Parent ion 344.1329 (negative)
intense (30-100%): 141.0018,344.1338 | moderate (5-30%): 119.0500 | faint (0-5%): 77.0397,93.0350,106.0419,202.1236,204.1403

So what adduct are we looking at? [M-H]-. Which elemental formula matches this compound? C19H23NO3S. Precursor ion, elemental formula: C19H22NO3S-. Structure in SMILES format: S(=O)(=O)(c1ccccc1)N1CCC(CCc2ccc(O)cc2)CC1. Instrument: Bruker timsTOF Pro 2. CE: 40 eV. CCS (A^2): 178.3.
